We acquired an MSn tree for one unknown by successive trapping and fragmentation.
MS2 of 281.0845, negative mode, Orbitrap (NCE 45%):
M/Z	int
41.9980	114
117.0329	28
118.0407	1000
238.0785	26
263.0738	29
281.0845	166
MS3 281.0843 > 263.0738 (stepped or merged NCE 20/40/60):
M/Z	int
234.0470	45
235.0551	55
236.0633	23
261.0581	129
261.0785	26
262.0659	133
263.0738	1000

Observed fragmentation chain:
C15H10FN4O- -(H2O)-> C15H8FN4-
Ionized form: [M-H]-
Q: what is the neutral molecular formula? C15H11FN4O
Which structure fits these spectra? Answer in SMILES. c1cc(C(=O)N2CCc3ccc(F)cc32)c2[nH]cnc2n1
